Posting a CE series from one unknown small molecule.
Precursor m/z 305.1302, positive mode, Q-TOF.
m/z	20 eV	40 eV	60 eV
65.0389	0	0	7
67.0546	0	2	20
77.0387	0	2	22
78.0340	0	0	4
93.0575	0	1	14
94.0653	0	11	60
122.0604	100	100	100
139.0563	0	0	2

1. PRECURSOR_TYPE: [M+H]+
2. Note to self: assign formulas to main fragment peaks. 122.0604 C7H8NO+; 94.0653 C6H8N+; 93.0575 C6H7N+; 77.0387 C6H5+
3. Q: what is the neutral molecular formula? C16H17FN2O3
4. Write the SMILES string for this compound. COC(=O)C(NC(=O)c1[nH]c(C)cc1C)c1ccccc1F
5. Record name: methyl 2-[(3,5-dimethyl-1H-pyrrol-2-yl)formamido]-2-(2-fluorophenyl)acetate
